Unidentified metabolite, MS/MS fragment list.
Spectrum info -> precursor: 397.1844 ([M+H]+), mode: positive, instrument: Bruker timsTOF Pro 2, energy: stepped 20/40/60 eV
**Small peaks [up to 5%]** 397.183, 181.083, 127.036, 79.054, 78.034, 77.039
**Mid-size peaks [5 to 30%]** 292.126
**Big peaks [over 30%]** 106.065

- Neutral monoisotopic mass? 396.1762
- State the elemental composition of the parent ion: C22H23F2N4O+
- What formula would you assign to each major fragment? 292.126 C15H16F2N3O+; 127.036 C7H5F2+; 106.065 C7H8N+
- Propose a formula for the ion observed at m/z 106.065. C7H8N+
- Neutral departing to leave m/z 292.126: C7H7N
- What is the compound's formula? C22H22F2N4O
- How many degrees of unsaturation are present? 13
- Does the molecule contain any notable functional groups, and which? amide; benzene ring; pyridine; pyrazole; aryl fluoride
- Structure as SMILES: O=C(Nc1ccn(CCc2ccncc2)n1)C1(c2ccc(F)cc2F)CCCC1
